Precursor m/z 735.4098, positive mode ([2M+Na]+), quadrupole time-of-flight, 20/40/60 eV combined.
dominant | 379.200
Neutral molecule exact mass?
356.2100
Formula:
C21H28N2O3
Determine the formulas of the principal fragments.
379.200 C21H28N2NaO3+
